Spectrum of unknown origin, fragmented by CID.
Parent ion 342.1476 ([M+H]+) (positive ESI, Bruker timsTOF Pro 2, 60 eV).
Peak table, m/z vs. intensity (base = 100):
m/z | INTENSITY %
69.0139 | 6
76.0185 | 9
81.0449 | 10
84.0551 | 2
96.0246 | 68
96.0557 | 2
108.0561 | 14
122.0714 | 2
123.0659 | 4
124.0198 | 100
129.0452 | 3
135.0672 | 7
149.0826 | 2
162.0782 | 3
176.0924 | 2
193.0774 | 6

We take [M+H]+, so the intact neutral weighs 342.1476 - 1.0073 = 341.1403 Da.
Candidate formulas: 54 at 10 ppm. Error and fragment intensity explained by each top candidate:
C16H16FN7O +0.8 ppm, 100%
C13H17F2N7O2 -2.5 ppm, 100%
C14H21FN5O2P -4.0 ppm, 100%
C15H21ClFN5O -4.5 ppm, 100%
C15H20FN3O5 +4.8 ppm, 100%
NOTE: C16H16FN7O and C13H17F2N7O2 tie on coverage -> reporting C16H16FN7O (+0.8 ppm, RDBE 12)
Diagnostic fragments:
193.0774 C10H10FN2O+, loss of C6H7N5
124.0198 C6H3FNO+, loss of C10H14N6
96.0246 C5H3FN+, loss of C11H14N6O
81.0449 C4H5N2+, loss of C12H12FN5O
76.0185 C5H2N+, loss of C11H15FN6O
Note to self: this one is Cc1nc2cncc(N3CCN(C(=O)c4ccncc4F)CC3)n2n1, C16H16FN7O.
